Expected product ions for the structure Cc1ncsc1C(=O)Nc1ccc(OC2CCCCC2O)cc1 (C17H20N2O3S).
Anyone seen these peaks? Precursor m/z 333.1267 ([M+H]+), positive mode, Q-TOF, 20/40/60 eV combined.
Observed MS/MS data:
>30%: 100.022 126.001 235.054 333.127
5-30%: 73.011 81.071 315.117
Ion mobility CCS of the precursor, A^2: 184.3
